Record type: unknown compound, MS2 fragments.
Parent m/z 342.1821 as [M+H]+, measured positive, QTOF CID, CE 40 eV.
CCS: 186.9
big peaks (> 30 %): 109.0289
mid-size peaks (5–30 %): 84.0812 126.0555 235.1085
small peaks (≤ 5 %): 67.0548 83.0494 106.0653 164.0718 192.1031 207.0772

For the [M+H]+ case the neutral comes to 342.1821 - 1.0073 = 341.1748 Da.
Mass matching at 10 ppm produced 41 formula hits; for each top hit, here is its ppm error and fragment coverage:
C12H23N9OS +0.6 ppm, 100%
C16H24FN3O4 -0.8 ppm, 100%
C17H28NO4P -2.3 ppm, 100%
C19H23N3O3 +2.6 ppm, 100%
C18H28ClNO3 -2.8 ppm, 100%
Rather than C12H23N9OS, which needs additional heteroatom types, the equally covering C19H23N3O3 is selected (+2.6 ppm, RDBE 10).
Fragments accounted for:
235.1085 C12H15N2O3+, loss of C7H9N
126.0555 C6H8NO2+, loss of C13H16N2O
109.0289 C6H5O2+, loss of C13H19N3O
84.0812 C5H10N+, loss of C14H14N2O3; tetrahydropyridinium (piperidine type)
Verdict: Cc1ccc(NC(=O)N2CCC(NC(=O)c3ccc(C)o3)CC2)cc1 (formula C19H23N3O3).
